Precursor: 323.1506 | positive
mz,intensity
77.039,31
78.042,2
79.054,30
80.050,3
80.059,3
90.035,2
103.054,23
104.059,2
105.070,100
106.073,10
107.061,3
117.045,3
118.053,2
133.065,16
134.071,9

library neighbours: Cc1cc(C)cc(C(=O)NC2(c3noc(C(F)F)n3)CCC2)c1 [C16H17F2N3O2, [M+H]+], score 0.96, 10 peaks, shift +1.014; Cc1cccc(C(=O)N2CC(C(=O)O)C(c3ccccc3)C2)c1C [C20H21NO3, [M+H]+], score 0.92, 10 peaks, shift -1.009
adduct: [M+H]+
formula: C18H18N4O2
smiles: Cc1cccc(C)c1C(=O)NCC(=O)Nc1ccc2c[nH]nc2c1
instrument: Bruker timsTOF Pro 2
collision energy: 60 eV
ccs: 186.9
